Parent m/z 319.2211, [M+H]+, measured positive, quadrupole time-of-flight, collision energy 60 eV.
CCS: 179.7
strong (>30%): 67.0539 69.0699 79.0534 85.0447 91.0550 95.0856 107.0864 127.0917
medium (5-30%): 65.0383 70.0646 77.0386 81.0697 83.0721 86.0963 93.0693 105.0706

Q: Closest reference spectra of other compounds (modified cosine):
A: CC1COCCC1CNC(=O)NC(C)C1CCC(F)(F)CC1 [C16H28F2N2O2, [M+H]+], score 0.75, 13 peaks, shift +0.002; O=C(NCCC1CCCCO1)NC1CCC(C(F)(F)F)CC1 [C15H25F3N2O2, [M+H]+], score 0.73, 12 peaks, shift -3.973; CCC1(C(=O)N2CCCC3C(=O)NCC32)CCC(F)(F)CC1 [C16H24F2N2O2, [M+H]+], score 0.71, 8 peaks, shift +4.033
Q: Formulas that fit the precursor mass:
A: C18H32ClFO (+3.9 ppm), C15H30N2O5 (-5.2 ppm), C16H28F2N2O2 (+6.1 ppm), C21H28F2 (-6.5 ppm), C19H27FN2O (+9.7 ppm); 14 CHNOPSFCl formulas within 10 ppm
Q: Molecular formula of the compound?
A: C16H28F2N2O2
Q: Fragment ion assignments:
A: 127.0917 C8H12F+, 95.0856 C7H11+, 85.0447 C5H6F+, 79.0534 C6H7+, 67.0539 C5H7+
Q: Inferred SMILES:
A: O1C(C)CC(CNC(=O)NC(C)C2CCC(F)(F)CC2)C1C
Q: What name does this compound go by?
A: 1-[1-(4,4-difluorocyclohexyl)ethyl]-3-[(2,5-dimethyloxolan-3-yl)methyl]urea
